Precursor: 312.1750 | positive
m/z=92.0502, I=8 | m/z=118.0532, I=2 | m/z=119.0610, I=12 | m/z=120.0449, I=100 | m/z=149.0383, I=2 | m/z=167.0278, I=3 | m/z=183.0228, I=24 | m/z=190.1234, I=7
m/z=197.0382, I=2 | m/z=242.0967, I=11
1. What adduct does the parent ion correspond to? [M+H]+
2. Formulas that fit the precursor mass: C10H20F3N7O (-1.3 ppm), C13H19F2N7 (+2.3 ppm), C15H25N3O2S (+3.1 ppm), C12H23F2N3O4 (+6.6 ppm), C8H22FN9OS (+8.1 ppm); 25 CHNOPSFCl formulas within 10 ppm
3. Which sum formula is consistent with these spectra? C15H25N3O2S
4. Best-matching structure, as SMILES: CN(C)S(C)(=O)=NC(=O)c1ccc(NCC(C)(C)C)cc1
5. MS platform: Bruker timsTOF Pro 2
6. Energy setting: 40 eV
7. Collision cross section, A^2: 187.3
